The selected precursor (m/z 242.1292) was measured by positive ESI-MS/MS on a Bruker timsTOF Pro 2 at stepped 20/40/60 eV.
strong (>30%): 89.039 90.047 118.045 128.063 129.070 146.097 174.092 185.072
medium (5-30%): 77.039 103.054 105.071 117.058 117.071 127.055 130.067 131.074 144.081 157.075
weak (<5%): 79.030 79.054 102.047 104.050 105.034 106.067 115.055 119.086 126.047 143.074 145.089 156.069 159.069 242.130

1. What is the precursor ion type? [M+H]+
2. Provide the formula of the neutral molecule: C14H15N3O
3. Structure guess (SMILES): O=C(NC1CC1)c1ccc(Cn2cccn2)cc1
